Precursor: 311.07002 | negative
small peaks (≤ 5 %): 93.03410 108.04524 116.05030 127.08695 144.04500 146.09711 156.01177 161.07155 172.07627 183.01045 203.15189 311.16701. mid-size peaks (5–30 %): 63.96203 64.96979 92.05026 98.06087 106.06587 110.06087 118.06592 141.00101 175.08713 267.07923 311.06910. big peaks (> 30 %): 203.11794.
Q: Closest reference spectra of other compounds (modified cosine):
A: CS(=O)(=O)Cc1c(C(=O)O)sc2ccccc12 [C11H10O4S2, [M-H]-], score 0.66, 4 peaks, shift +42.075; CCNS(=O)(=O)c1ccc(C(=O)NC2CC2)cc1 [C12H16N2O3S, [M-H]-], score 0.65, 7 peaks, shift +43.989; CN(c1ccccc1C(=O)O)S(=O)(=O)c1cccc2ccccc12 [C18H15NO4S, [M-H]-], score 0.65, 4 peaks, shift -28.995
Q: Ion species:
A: [M-H]-
Q: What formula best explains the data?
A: C13H16N2O5S
Q: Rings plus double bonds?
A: 7
Q: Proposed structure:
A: CNC(=O)C1CCCN1S(=O)(=O)c1ccccc1C(=O)O
Q: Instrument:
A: Orbitrap ID-X, MSn scans merged into one pseudo-MS2
Q: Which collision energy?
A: stepped or merged NCE 15/20/40/60
